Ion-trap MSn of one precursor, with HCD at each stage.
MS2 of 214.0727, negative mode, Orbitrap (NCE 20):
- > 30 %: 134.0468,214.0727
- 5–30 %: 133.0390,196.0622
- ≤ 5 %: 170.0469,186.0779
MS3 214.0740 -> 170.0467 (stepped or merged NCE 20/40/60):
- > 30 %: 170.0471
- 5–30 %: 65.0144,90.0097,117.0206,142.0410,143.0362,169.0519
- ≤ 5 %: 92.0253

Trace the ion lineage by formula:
C10H8N5O- -(C2H4O)-> C8H4N5-
ADDUCT: [M-H]-
FORMULA: C10H9N5O
NP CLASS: Alkaloids > Pseudoalkaloids > Purine alkaloids
SMILES: c1coc(CNc2ncnc3nc[nH]c23)c1
NAME: kinetin
REPORTED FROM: Oryza sativa, Cocos nucifera
